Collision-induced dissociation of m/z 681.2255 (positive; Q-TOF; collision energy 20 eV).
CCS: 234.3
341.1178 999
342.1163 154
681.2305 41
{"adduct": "[2M+H]+", "formula": "C15H20N2O5S"}
